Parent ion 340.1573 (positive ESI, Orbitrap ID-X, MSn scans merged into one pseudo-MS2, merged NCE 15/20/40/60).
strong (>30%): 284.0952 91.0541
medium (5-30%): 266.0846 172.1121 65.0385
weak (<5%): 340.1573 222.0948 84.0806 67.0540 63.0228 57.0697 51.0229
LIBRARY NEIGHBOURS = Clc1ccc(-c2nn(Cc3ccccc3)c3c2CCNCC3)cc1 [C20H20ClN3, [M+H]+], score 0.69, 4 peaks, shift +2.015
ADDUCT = [M+H]+
FORMULA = C17H25NO4S
FRAGMENTS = 284.0952 C13H18NO4S+, 266.0846 C13H16NO3S+, 91.0541 C7H7+, 65.0385 C5H5+
SMILES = CC(C)COC(=O)N1CCC(S(=O)(=O)Cc2ccccc2)CC1
